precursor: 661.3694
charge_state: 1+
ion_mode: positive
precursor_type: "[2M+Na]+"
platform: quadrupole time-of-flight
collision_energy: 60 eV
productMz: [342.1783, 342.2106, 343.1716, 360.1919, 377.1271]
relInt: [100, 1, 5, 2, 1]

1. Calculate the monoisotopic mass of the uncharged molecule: 319.1896
2. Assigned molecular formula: C17H25N3O3
3. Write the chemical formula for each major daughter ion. 342.1783 C17H25N3NaO3+
